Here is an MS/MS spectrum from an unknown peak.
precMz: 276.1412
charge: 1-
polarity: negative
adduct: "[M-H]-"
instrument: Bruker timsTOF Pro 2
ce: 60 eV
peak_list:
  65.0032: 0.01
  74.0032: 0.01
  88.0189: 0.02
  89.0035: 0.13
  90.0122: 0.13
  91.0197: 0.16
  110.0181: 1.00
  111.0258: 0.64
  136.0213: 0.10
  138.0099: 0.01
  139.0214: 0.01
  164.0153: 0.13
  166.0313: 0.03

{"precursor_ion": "C16H19FNO2-", "fragments": "164.0153 C8H3FNO2-; 136.0213 C7H3FNO-; 111.0258 C6H4FO-; 110.0181 C6H3FO-; 89.0035 C6HO-", "formula": "C16H20FNO2", "groups": "amide; phenol; benzene ring; aryl fluoride", "smiles": "O=C(NC1CC1C1CCCCC1)c1ccc(O)c(F)c1"}
